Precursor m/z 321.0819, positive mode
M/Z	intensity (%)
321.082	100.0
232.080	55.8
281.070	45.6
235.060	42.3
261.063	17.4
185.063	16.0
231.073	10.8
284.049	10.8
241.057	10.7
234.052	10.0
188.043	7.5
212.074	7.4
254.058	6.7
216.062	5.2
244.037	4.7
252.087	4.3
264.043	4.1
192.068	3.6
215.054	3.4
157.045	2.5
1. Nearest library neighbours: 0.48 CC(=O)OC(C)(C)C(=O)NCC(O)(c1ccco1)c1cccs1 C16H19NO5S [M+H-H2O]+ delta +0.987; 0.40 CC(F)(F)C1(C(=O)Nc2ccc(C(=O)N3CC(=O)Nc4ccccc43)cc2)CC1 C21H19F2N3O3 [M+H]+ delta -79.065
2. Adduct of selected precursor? [M+H]+
3. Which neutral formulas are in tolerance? C14H10F6N2 (-0.6 ppm), C15H17N2O2PS (-0.7 ppm), C8H12F4N4O5 (+0.8 ppm), C9H16F3N2O5P (-0.8 ppm), C16H17ClN2OS (-1.2 ppm); 35 CHNOPSFCl formulas within 5 ppm
4. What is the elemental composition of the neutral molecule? C14H10F6N2
5. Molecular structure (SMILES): Nc1ccc(-c2ccc(N)cc2C(F)(F)F)c(C(F)(F)F)c1
6. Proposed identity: 2,2'-Bis(trifluoromethyl)benzidine
7. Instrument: Orbitrap ID-X, MSn scans merged into one pseudo-MS2
8. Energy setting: merged NCE 20/40/45/60
